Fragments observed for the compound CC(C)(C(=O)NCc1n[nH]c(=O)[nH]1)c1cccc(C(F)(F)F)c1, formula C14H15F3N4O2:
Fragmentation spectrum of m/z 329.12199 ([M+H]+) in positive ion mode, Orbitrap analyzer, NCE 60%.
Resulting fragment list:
strong [30-100%]: 159.04173
medium [5-30%]: 98.03483 [C3H4N3O+]; 167.06689 [C10H9F2+]; 187.07318 [C10H10F3+]
weak [0-5%]: 116.04546
